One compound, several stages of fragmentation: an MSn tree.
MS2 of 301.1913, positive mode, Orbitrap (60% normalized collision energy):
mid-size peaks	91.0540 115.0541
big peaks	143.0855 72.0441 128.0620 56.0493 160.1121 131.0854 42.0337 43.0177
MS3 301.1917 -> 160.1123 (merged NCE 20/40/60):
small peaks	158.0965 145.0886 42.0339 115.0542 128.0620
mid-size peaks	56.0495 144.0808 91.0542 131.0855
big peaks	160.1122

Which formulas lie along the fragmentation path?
C18H25N2O2+ -(C7H11NO2)-> C11H14N+
Q: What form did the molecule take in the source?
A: [M+H]+
Q: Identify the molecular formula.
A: C18H24N2O2
Q: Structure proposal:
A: CC(=O)N1CCC(C(=O)NC2CCC2)(c2ccccc2)CC1
